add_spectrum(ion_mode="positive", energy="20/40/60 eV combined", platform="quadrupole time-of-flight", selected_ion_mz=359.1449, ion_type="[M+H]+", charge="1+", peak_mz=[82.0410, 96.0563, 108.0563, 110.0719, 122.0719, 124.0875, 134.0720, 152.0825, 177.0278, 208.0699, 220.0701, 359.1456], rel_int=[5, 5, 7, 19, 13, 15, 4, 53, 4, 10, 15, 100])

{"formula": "C14H17F3N6O2", "smiles": "c1(C2CCOC2CN(C)c2nc(OC)cc(C(F)(F)F)n2)ncn[nH]1"}
